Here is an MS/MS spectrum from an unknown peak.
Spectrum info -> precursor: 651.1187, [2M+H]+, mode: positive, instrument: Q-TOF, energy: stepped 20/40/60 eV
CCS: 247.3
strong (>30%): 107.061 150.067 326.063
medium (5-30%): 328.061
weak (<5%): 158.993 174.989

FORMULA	C13H15N3O3S2
SMILES	CCc1ccc(S(=O)(=O)Nc2ccc(NC(N)=O)cc2)s1
